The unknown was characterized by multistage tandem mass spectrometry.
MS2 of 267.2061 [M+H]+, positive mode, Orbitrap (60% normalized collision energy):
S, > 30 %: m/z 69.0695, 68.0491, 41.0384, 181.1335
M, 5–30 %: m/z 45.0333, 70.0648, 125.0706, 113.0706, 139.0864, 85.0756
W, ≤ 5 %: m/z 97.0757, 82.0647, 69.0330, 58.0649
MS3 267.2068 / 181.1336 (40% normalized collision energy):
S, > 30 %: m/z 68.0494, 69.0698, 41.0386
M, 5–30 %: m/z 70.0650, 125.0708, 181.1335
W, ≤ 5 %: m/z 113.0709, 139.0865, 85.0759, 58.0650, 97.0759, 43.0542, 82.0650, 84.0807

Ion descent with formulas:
C15H27N2O2+, minus C5H10O gives C10H17N2O+
- Which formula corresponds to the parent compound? C15H26N2O2
- Elucidated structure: CC(C)C1COC(C(C)(C)C2=NC(C(C)C)CO2)=N1
